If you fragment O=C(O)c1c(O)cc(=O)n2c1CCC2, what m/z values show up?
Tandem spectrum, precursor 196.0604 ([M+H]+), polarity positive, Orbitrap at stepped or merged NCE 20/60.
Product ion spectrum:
196.0603	100	C9H10NO4+
110.0598	28	C6H8NO+
134.0598	21	C8H8NO+
68.9969	12
152.0704	5	C8H10NO2+
82.0649	4
86.0033	4
54.0337	2
125.0103	2	C5H3NO3+
55.0541	2
